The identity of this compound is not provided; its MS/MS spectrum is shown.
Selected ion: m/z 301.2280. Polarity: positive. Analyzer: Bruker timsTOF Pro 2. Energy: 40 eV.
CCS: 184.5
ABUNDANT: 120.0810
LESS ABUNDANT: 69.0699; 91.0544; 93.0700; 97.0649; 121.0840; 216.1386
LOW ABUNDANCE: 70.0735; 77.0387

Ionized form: [M+H]+
Neutral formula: C19H28N2O
Structure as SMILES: O=C(NCc1ccc(CN2CCCCC2)cc1)C1CCCC1
